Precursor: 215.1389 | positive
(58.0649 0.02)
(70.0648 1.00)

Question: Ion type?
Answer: [M+H]+
Question: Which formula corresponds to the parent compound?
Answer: C10H18N2O3
Question: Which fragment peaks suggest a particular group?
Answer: 70.0648 = pyrrolinium (proline/pyrrolidine immonium)
Question: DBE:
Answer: 3
Question: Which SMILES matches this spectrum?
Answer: CCC(NC(=O)C1CCCN1)C(=O)OC
Question: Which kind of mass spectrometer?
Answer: Orbitrap ID-X
Question: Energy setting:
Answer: NCE 60%
